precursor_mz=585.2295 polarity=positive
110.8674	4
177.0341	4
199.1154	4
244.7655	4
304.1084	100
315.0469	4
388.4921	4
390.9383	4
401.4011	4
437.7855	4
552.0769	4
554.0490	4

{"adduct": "[2M+Na]+", "neutral_mass": "281.1198", "formula": "C13H19N3O2S", "groups": "amide; thioether; pyrazole", "smiles": "CC1CN(C(=O)c2cc3n(n2)CCCO3)CC(C)S1", "instrument": "Bruker timsTOF Pro 2", "collision_energy": "60 eV", "ccs": "244.3"}
